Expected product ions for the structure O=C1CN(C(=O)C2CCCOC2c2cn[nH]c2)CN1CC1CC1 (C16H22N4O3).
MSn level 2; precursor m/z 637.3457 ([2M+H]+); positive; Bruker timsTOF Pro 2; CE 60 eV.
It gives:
81.0446	13	C4H5N2+
107.0605	16	C6H7N2+
111.0444	21	C6H7O2+
135.0919	100	C8H11N2+
141.1028	57	C7H13N2O+
151.0872	14	C8H11N2O+
179.0819	43	C9H11N2O2+
319.1774	34	C16H23N4O3+
Collision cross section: 249.3
